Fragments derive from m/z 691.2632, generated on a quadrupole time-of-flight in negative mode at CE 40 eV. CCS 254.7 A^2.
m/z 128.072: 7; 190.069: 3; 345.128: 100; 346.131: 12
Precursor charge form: [2M-H]-. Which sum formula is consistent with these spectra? C18H22N2O3S. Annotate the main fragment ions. 128.072 C6H10NO2-. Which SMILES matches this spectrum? CC1(C(=O)O)CCN(C(=O)CCCCc2nc3ccccc3s2)C1. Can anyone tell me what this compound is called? 1-[5-(1,3-benzothiazol-2-yl)pentanoyl]-3-methylpyrrolidine-3-carboxylic acid.
